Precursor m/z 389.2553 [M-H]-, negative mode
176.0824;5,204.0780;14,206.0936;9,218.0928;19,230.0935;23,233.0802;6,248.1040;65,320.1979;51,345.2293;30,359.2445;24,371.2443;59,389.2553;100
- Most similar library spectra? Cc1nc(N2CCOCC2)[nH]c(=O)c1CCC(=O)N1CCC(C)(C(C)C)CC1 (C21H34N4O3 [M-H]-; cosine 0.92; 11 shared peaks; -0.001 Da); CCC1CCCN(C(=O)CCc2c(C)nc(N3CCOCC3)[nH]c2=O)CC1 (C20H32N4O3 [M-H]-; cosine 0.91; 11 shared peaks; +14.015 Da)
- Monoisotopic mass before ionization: 390.2631
- Which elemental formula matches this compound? C21H34N4O3
- MS2 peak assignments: 371.2443 C21H31N4O2-; 359.2445 C20H31N4O2-; 345.2293 C19H29N4O2-; 320.1979 C17H26N3O3-; 248.1040 C12H14N3O3-
- What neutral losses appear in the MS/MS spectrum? H2O (water) to 371.2443; CH2O (formaldehyde) to 359.2445
- What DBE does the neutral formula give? 7
- Putative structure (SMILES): CCCC1(C)CCCN(C(=O)CCc2c(C)nc(N3CCOCC3)[nH]c2=O)C1
- Which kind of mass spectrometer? Bruker timsTOF Pro 2
- Collision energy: 40 eV
- Collision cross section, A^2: 199.6
